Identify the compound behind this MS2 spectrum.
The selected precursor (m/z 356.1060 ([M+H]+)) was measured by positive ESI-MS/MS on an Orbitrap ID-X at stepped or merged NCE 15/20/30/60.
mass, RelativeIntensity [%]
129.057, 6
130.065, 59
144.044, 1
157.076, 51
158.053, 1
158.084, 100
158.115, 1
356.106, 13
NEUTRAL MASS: 355.0991
PRECURSOR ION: C18H18N3O3S+
FRAGMENTS: 158.084 C10H10N2+; 157.076 C10H9N2+; 130.065 C9H8N+; 129.057 C9H7N+
FORMULA: C18H17N3O3S
RDBE: 12
GROUPS: amide; aniline nitrogen; sulfonamide; benzene ring; pyridine
SMILES: n1cccc2cccc(N(C)S(=O)(=O)c3ccc(C(=O)NC)cc3)c12
